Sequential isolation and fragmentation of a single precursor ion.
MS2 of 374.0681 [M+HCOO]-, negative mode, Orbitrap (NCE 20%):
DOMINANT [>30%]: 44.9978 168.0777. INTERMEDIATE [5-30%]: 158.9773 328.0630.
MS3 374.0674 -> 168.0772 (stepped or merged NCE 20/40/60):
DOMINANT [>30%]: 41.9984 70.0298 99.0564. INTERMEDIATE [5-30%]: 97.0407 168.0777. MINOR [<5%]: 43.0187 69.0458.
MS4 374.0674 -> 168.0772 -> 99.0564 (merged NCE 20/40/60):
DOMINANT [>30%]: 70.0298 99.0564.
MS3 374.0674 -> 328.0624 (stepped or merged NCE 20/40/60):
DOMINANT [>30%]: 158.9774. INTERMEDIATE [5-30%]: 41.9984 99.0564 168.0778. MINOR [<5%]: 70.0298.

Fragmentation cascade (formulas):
C15H18Cl2N3O4- -(C8H8Cl2O2)-> C7H10N3O2- -(C3H3NO)-> C4H7N2O-
C15H18Cl2N3O4- -(CH2O2)-> C14H16Cl2N3O2-
{"formula": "C14H17Cl2N3O2", "smiles": "CC(Cc1ccc(Cl)cc1Cl)NC(=O)N1CCNC(=O)C1"}
